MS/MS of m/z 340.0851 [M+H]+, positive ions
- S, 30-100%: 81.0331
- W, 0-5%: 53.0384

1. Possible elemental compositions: C15H17NO6S (+0.5 ppm), C17H14N3O3P (+1.6 ppm), C16H10FN5O3 (+3.1 ppm); 45 CHNOPSFCl formulas within 5 ppm
2. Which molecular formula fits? C15H17NO6S
3. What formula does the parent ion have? C15H18NO6S+
4. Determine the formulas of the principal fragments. 81.0331 C5H5O+
5. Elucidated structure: COc1ccc(S(=O)(=O)N(C)Cc2ccco2)c(CC(=O)O)c1
6. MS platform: Orbitrap ID-X
7. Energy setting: NCE 15
